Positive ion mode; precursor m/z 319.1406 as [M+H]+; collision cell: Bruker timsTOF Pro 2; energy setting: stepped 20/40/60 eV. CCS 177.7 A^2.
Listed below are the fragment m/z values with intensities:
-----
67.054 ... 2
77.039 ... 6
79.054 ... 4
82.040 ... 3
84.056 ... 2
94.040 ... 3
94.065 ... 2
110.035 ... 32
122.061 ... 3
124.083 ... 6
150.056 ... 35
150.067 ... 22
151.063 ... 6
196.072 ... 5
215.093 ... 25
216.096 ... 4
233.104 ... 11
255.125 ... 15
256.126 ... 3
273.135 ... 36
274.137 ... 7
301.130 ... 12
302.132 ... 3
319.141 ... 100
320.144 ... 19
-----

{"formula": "C15H18N4O4", "smiles": "CC(C)(C(=O)O)n1ccc(NC(=O)c2noc3c2CCCC3)n1"}
